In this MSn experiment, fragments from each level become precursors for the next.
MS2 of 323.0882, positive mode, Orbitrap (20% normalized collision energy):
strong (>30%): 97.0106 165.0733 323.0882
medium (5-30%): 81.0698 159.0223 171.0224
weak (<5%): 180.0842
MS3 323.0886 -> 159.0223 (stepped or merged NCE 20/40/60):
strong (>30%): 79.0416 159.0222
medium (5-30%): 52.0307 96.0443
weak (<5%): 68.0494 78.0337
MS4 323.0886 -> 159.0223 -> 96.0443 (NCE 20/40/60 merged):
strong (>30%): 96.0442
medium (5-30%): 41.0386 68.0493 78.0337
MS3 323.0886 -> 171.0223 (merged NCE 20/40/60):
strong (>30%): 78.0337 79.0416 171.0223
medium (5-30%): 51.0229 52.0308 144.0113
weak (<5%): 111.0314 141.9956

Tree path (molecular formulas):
C15H19N2O2S2+ -(C10H12S)-> C5H7N2O2S+
C15H19N2O2S2+ -(C9H12S)-> C6H7N2O2S+
{"adduct": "[M+H]+", "formula": "C15H18N2O2S2", "smiles": "O=S(=O)(NCC1(c2ccsc2)CCCC1)c1cccnc1"}
